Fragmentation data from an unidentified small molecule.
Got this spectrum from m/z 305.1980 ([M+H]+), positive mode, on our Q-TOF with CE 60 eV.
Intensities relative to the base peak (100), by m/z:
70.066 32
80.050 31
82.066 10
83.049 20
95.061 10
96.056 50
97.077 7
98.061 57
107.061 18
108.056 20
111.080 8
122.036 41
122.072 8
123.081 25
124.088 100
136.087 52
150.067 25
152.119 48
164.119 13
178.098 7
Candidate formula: C16H24N4O2. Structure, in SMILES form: CCC(=O)N1CCC(C(=O)Nc2cc(C3CC3)n(CC)n2)C1. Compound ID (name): N-(5-cyclopropyl-1-ethyl-1H-pyrazol-3-yl)-1-propanoylpyrrolidine-3-carboxamide.
